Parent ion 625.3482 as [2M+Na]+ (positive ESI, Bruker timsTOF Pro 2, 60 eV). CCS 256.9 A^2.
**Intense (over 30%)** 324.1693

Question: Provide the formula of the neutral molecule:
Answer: C17H23N3O2
Question: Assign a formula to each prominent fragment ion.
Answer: 324.1693 C17H23N3NaO2+
